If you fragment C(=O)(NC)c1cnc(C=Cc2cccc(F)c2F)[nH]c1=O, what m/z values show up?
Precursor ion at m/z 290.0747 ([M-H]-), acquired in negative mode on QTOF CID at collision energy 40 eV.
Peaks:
- major [30-100%]: 187.0314 193.0408 [C12H5N2O-] 213.0468 [C12H6FN2O-]
- moderate [5-30%]: 159.0373 165.0459 185.0517 [C11H6FN2-] 186.0345 233.0535 [C12H7F2N2O-]
- minor [0-5%]: 158.0410 167.0249 270.0701 [C14H9FN3O2-]
CCS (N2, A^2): 167.0
